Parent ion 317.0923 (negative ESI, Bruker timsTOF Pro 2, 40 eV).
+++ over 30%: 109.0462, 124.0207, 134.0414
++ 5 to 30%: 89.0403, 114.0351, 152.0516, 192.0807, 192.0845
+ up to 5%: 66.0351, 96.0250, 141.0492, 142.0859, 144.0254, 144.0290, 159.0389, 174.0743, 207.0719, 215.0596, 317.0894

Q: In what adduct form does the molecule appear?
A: [M-H]-
Q: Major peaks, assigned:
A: 134.0414 C8H5FN-, 124.0207 C6H3FNO-, 109.0462 C7H6F-
Q: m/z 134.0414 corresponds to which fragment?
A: C8H5FN-
Q: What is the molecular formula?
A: C14H14F4N2O2
Q: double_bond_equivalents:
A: 7
Q: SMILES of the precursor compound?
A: C1C(=O)N(CC(F)(F)F)CC1NC(=O)c1cc(F)ccc1C
